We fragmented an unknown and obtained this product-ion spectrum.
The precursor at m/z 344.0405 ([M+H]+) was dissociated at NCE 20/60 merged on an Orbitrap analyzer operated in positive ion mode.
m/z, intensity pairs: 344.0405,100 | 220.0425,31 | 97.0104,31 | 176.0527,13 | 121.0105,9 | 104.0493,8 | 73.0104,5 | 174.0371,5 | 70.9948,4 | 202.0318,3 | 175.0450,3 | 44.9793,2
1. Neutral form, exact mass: 343.0337
2. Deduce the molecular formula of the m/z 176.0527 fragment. C10H10NS+
3. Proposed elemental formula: C17H13NO3S2
4. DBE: 12
5. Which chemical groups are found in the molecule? ester, ketone, benzene ring, thiophene, thiazole
6. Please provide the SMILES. Cc1nc(-c2ccccc2)sc1C(=O)OCC(=O)c1cccs1
